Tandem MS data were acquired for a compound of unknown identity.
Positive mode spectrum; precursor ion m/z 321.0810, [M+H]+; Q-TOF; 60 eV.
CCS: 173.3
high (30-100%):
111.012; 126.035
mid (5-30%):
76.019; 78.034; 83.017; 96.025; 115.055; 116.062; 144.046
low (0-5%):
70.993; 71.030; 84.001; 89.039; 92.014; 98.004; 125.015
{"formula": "C16H14ClFN2O2", "groups": "amide; methoxy; benzene ring; pyridine; aryl fluoride; aryl chloride", "smiles": "C1(c2cccc(Cl)c2)CN(C(=O)c2ncc(OC)cc2F)C1", "name": "2-[3-(3-chlorophenyl)azetidine-1-carbonyl]-3-fluoro-5-methoxypyridine"}
